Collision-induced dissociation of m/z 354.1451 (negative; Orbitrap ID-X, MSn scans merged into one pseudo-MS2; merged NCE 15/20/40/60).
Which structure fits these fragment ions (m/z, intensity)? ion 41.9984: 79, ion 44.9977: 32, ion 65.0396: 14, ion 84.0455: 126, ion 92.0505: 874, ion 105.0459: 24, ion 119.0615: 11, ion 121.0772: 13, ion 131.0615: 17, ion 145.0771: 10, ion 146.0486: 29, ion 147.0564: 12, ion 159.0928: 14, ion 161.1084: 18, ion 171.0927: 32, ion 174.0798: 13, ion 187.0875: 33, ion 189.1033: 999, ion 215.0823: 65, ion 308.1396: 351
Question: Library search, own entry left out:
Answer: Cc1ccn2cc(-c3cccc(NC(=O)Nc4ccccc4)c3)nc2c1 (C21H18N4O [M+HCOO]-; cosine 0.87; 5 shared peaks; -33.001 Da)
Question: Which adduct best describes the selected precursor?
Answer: [M+HCOO]-
Question: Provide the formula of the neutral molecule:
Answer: C18H19N3O2
Question: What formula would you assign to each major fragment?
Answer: 308.1396 C18H18N3O2-, 215.0823 C12H11N2O2-, 189.1033 C11H13N2O-, 187.0875 C11H11N2O-, 171.0927 C11H11N2-, 92.0505 C6H6N-, 84.0455 C4H6NO-, 41.9984 CNO-
Question: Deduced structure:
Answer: Cc1ccc(NC(=O)Nc2ccccc2)cc1N1CCCC1=O
